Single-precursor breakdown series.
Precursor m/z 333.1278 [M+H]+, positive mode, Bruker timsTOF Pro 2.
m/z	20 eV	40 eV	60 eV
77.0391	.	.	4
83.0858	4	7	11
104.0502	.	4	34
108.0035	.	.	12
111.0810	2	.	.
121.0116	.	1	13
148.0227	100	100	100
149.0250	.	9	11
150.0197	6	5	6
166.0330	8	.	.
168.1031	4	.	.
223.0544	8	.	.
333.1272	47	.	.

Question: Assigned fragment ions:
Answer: 148.0227 C8H6NS+, 104.0502 C7H6N+, 83.0858 C6H11+
Question: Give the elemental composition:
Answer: C17H20N2O3S
Question: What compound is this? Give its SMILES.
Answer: O=C(CNC(=O)C1CCCCC1)OCc1nc2ccccc2s1
